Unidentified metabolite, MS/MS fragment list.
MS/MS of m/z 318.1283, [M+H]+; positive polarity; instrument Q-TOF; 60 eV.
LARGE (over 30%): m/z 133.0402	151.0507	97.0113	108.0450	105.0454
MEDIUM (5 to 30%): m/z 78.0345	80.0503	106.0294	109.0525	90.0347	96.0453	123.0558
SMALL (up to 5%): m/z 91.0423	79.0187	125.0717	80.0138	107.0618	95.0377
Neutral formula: C16H19N3O2S. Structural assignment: O=C(NCc1ccc(OCC2CC2)nc1)NCc1cccs1.
